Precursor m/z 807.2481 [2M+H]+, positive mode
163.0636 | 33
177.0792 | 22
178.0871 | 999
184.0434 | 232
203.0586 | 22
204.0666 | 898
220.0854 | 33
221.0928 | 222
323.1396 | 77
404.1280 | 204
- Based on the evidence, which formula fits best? C19H21N3O5S
- Which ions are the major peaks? 323.1396 C19H19N2O3+, 221.0928 C11H13N2O3+, 204.0666 C11H10NO3+, 184.0434 C8H10NO2S+, 178.0871 C10H12NO2+
- Anyone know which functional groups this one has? amide, methoxy, sulfonamide, benzene ring, indole
- Predicted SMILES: COc1cc(OC)c2[nH]c(C(=O)NC(C)c3cccc(S(N)(=O)=O)c3)cc2c1
- Instrument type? Bruker timsTOF Pro 2
- Collision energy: 60 eV
- Collision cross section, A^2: 273.5
